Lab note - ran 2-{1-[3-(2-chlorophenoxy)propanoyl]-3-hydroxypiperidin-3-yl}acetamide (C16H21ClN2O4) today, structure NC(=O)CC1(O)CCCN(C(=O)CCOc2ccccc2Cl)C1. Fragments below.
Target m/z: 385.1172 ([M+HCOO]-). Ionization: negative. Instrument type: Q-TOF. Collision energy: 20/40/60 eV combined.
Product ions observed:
> 30 % | 126.995 [C6H4ClO-]
5–30 % | 152.072 [C8H10NO2-] / 211.109 [C10H15N2O3-]
CCS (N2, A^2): 185.9
